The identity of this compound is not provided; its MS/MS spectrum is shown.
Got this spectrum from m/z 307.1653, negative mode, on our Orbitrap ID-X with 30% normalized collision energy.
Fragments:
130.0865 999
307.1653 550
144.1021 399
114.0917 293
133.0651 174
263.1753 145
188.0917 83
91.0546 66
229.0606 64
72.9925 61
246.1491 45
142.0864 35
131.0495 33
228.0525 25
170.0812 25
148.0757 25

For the [M-H]- case the neutral comes to 307.1653 + 1.0073 = 308.1726 Da.
Even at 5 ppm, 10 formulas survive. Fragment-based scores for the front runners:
C10H25N6O3P 0.0 ppm, 79%
C9H21FN8O3 +1.7 ppm, 76%
C16H24N2O4 -3.3 ppm, 95%
C14H23F3N2O2 +4.6 ppm, 73%
Preferred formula C16H24N2O4 -- -3.3 ppm, RDBE 6, strongest fragment support.
With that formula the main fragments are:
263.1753 C15H23N2O2-, loss of carbon dioxide (CO2)
246.1491 C15H20NO2-, loss of CH3NO2
188.0917 C8H14NO4-, loss of C8H9N
144.1021 C7H14NO2-, loss of C9H9NO2
142.0864 C7H12NO2-, loss of C9H11NO2
133.0651 C9H9O-, loss of C7H14N2O3
130.0865 C6H12NO2-, loss of C10H11NO2
114.0917 C6H12NO-, loss of C10H11NO3
91.0546 C7H7-, loss of C9H16N2O4
Confirmed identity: Bestatin, C16H24N2O4, CC(C)CC(NC(=O)C(O)C(N)Cc1ccccc1)C(=O)O
npclassifier: Amino acids and Peptides > Small peptides
Dominant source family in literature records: Streptomycetaceae
